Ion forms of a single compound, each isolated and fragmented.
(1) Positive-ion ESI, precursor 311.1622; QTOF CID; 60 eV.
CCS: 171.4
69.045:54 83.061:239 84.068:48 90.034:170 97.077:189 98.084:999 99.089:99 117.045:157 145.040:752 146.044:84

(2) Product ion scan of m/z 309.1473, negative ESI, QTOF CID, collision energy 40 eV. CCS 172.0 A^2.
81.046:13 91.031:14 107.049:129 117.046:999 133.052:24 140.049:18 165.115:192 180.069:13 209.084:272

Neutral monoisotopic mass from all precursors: 310.1549 from 311.1622 as [M+H]+; 310.1546 from 309.1473 as [M-H]-.
Formula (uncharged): C16H18N6O. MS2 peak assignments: from the [M-H]- precursor, 209.084 C12H9N4-; 165.115 C8H13N4-; 117.046 C7H5N2-. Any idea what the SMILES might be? CN1CCN(C(=O)c2n[nH]c3ccccc23)CC1c1ncc[nH]1.
